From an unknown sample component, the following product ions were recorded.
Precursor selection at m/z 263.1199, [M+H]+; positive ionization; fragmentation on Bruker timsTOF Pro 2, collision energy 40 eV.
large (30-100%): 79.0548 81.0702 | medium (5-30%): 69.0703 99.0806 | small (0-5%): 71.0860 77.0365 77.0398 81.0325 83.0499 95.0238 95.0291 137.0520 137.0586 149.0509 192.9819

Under [M+H]+, neutral M equals 263.1199 - 1.0073 = 262.1126 Da.
Elemental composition C14H15FN2O2 (+3.3 ppm, RDBE 8), picked from 17 formulas within 10 ppm.
Product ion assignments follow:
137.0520 C7H6FN2+, loss of C7H10O2
99.0806 C6H11O+, loss of C8H5FN2O
95.0291 C6H4F+, loss of C8H12N2O2
81.0702 C6H9+, loss of C8H7FN2O2
71.0860 C5H11+, loss of C9H5FN2O2
69.0703 C5H9+, loss of C9H7FN2O2
Cleaved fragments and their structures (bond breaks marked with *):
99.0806 *C1(C)CCOCC1
95.0291 *c1cccc(F)c1
Everything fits CC1(c2nc(-c3cccc(F)c3)no2)CCOCC1, a C14H15FN2O2 molecule.
Some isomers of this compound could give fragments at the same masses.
